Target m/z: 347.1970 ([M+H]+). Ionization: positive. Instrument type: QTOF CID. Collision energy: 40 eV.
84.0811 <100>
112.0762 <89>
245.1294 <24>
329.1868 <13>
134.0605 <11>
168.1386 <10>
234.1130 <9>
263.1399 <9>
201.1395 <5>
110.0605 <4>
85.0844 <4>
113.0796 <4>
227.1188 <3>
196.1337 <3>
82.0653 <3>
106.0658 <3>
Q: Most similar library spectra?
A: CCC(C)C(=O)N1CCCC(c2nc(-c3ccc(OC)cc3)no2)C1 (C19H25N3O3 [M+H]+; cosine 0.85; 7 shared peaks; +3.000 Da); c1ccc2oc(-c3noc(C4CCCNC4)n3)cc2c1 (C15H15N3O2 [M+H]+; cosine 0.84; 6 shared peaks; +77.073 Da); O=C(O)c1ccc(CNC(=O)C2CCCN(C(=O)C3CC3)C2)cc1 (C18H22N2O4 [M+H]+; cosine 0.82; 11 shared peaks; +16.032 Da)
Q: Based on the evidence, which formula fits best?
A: C19H26N2O4
Q: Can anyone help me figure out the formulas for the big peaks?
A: 329.1868 C19H25N2O3+, 263.1399 C14H19N2O3+, 245.1294 C14H17N2O2+, 234.1130 C13H16NO3+, 168.1386 C10H18NO+, 134.0605 C8H8NO+, 112.0762 C6H10NO+, 84.0811 C5H10N+
Q: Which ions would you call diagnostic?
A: 84.0811 = tetrahydropyridinium (piperidine type)
Q: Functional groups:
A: carboxylic acid; amide; benzene ring; piperidine
Q: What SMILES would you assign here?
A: CCC(C)C(=O)N1CCCC(C(=O)Nc2cc(C(=O)O)ccc2C)C1
